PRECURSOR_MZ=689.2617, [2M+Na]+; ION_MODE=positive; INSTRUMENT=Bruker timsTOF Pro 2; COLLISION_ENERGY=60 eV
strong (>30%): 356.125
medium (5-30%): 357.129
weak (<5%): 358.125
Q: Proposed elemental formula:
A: C16H20ClN5O
